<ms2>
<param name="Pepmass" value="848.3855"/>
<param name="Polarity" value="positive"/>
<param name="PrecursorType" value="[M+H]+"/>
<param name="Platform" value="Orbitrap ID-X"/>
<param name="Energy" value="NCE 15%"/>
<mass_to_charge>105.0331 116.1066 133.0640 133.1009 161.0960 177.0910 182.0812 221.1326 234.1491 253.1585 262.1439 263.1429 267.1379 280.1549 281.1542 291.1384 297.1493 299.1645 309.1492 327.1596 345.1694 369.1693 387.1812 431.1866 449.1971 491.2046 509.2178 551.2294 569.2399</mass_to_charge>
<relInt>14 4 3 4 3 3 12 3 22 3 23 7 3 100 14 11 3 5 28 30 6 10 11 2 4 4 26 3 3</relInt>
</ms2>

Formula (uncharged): C46H57NO14
Which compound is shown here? Taxol C
Elucidated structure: CCCCCC(=O)NC(c1ccccc1)C(O)C(=O)OC1CC2(O)C(OC(=O)c3ccccc3)C3C4(OC(C)=O)COC4CC(O)C3(C)C(=O)C(OC(C)=O)C(=C1C)C2(C)C
What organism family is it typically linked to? Taxaceae
